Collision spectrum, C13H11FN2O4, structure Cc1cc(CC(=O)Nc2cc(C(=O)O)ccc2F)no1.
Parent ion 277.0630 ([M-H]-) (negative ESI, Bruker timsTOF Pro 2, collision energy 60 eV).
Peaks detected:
peak 136.0220 10 [C7H3FNO-] / peak 136.0186 9 / peak 118.0310 8 / peak 118.0278 10 / peak 96.0447 60 [C5H6NO-] / peak 90.0340 7 [C6H4N-] / peak 81.0218 100 [C4H3NO-]
Collision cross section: 159.3
